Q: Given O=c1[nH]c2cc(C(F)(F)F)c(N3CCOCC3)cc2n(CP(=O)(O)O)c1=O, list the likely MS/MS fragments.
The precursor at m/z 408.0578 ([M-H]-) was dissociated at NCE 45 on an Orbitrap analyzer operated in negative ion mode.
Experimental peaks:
mz | I % | Ion
62.9639 | 100 | O2P-
78.9588 | 4 | O3P-
92.9745 | 4 | CH2O3P-
286.0799 | 10 | C12H11F3N3O2-
314.0745 | 20 | C13H11F3N3O3-
362.0506 | 16 | C13H12F3N3O4P-
390.0455 | 15 | C14H12F3N3O5P-
